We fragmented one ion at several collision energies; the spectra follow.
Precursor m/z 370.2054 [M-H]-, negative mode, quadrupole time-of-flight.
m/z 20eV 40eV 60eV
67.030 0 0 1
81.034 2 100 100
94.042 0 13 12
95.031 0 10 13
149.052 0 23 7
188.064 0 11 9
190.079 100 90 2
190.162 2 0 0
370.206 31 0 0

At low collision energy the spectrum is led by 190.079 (C10H9FN3-); at high energy, 81.034 (C5H5O-) takes over.
Give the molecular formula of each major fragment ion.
190.079 C10H9FN3-, 188.064 C10H7FN3-, 95.031 C6H4F-, 94.042 C4H4N3-, 81.034 C5H5O-
State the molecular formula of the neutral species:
C20H26FN5O
Structure, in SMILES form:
C=C(C)CN1CCC(NC(=O)Nc2ccnn2Cc2ccc(F)cc2)CC1
